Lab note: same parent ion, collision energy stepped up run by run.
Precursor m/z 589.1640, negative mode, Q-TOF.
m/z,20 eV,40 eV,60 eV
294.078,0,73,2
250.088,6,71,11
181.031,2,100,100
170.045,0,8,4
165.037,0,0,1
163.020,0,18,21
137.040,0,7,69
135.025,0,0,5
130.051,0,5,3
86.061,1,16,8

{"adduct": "[2M-H]-", "formula": "C14H14FNO5", "smiles": "O=C(O)C1COCCN1C(=O)C1Cc2cc(F)ccc2O1"}
